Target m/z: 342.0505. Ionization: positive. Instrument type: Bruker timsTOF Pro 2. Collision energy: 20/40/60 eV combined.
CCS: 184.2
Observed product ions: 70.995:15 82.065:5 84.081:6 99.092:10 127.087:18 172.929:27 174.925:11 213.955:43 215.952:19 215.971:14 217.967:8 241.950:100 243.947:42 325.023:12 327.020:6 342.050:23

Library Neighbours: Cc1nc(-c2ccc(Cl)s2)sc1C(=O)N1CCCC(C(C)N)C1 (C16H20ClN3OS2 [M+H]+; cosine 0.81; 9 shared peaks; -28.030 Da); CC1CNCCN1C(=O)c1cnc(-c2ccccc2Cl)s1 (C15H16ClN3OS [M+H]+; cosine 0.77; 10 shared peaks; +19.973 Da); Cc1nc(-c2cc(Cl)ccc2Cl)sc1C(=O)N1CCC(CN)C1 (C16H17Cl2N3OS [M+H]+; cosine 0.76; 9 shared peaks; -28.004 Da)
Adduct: [M+H]+
Neutral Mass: 341.0423
Candidate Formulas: C14H16ClN3OS2 (+2.6 ppm), C13H12ClF4NO3 (-2.8 ppm), C12H13ClN5O3P (-3.6 ppm), C8H12ClF4N3O5 (+9.0 ppm); 108 CHNOPSFCl formulas within 10 ppm
Formula: C14H16ClN3OS2
Fragments: 241.950 C9H5ClNOS2+; 213.955 C8H5ClNS2+; 127.087 C6H11N2O+
Groups: amide; primary amine; piperidine; thiophene; thiazole; aryl chloride
Smiles: c1(-c2ccc(Cl)s2)nc(C)c(C(=O)N2CCCC(N)C2)s1
